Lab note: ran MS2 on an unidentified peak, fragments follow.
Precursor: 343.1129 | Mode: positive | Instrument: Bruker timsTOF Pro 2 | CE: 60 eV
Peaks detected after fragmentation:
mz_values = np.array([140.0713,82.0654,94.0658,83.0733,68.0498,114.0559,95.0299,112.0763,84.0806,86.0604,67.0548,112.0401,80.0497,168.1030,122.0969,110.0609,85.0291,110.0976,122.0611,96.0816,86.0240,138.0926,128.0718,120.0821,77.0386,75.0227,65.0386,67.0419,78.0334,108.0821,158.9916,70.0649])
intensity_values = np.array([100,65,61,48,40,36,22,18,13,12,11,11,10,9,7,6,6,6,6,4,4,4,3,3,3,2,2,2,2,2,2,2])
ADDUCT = [M+H]+
FORMULA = C15H19FN2O4S
SMILES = O=C1OCCC1N1CCCC(NS(=O)(=O)c2cccc(F)c2)C1
